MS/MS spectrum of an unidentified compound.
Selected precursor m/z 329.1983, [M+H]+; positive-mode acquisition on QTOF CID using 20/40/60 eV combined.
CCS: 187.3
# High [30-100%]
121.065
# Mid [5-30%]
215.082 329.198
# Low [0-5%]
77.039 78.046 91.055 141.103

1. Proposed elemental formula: C18H24N4O2
2. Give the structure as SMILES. c1(Cn2cc(C(=O)N3CCC(CNC)C3)cn2)ccc(OC)cc1
